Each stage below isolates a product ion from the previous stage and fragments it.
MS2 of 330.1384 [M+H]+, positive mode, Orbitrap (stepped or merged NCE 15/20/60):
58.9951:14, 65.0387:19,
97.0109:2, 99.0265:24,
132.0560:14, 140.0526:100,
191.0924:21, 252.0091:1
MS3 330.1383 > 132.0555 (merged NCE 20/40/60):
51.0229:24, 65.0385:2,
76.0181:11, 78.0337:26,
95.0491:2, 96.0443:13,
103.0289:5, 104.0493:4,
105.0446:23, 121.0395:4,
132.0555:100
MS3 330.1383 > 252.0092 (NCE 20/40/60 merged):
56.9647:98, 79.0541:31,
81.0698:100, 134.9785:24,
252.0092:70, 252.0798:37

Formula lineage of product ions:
C16H20N5OS+ -(C9H14N2OS)-> C7H6N3+
1. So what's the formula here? C16H19N5OS
2. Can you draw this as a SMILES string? Cc1nc(C)c(C(C)N(C)C(=O)Cn2ncc3cccnc32)s1
